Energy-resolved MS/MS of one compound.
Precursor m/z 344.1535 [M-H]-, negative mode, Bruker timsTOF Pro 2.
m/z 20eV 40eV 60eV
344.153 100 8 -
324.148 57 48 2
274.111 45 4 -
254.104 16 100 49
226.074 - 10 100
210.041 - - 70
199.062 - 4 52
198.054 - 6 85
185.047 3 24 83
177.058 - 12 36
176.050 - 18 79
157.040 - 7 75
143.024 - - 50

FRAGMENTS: 324.148 C17H18N5O2-, 274.111 C13H13FN5O-, 254.104 C13H12N5O-, 210.041 C10H4N5O-, 199.062 C10H7N4O-, 185.047 C9H5N4O-, 177.058 C8H6FN4-
FORMULA: C17H20FN5O2
SMILES: CCCC(=O)N1CCCC1C(=O)Nc1ccc(-c2nc[nH]n2)cc1F
